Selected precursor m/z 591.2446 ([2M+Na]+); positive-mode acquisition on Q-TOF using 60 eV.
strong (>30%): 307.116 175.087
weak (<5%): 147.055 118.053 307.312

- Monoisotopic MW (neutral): 284.1273
- Proposed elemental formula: C15H16N4O2
- Annotated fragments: 307.116 C15H16N4NaO2+, 175.087 C10H11N2O+, 147.055 C8H7N2O+
- Candidate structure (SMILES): CCn1c(=O)n(Cc2noc(C3CC3)n2)c2ccccc21
